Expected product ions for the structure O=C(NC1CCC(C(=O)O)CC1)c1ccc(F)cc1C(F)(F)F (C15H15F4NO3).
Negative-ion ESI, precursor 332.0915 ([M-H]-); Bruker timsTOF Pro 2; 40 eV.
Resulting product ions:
below 5%	125.0609
5-30%	124.0770 / 143.0113 / 168.0666
above 30% of base peak	163.0177
Collision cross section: 169.4
